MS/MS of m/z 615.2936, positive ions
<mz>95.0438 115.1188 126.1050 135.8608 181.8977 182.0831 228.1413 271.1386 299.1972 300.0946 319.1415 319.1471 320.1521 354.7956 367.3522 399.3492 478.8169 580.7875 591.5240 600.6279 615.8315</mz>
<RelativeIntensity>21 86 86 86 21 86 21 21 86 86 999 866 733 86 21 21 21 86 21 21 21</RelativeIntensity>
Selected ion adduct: [2M+Na]+. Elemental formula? C18H20N2O2. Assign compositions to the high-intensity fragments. 319.1415 C18H20N2NaO2+. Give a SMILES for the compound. NC1CCCN(C(=O)c2ccccc2Oc2ccccc2)C1. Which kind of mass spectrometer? Bruker timsTOF Pro 2. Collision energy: 40 eV. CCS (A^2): 242.1.
